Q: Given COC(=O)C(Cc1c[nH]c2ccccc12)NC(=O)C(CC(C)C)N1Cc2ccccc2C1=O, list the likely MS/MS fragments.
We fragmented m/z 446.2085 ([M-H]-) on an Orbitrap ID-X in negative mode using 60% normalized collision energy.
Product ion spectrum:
41.9980	7
96.0810	2
102.0340	3
132.0444	100
144.0444	4
152.0705	6
154.0861	2
